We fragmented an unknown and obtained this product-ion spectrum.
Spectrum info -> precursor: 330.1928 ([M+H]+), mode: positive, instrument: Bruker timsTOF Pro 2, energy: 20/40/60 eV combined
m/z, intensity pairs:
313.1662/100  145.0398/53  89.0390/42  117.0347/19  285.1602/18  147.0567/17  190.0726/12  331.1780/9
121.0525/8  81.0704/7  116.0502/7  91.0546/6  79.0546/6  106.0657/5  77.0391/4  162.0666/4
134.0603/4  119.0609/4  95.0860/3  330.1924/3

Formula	C17H23N5O2
Groups	amide; benzene ring
Smiles	NC(=O)c1ccc(-c2nnn(CCCCC3CCOCC3)n2)cc1
